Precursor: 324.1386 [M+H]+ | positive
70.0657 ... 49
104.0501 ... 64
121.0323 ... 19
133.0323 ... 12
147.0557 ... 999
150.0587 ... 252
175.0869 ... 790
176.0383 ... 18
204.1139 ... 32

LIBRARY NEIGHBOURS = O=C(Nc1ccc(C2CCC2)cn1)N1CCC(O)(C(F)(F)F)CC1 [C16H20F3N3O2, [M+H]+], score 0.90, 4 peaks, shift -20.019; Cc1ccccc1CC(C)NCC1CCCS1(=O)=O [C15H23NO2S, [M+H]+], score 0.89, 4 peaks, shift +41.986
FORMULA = C15H21N3O3S
GROUPS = sulfone, urea, pyridine, pyrrolidine
SMILES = N(C(=O)N1CCC(S(C)(=O)=O)C1)c1ccc(C2CCC2)cn1
INSTRUMENT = Bruker timsTOF Pro 2
COLLISION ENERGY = 40 eV
CCS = 179.0
